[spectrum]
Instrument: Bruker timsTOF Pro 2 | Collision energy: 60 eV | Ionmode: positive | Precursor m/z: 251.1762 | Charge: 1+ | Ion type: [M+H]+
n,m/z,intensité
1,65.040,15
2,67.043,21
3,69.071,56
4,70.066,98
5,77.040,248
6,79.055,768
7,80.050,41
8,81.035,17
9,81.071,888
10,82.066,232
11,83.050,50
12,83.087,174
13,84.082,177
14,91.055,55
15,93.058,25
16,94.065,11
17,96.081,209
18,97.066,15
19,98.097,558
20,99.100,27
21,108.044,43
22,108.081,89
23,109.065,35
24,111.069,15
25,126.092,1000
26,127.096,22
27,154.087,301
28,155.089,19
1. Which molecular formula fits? C14H22N2O2
2. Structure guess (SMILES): O=C(CC1CCCCNC1=O)NC1C=CCCC1
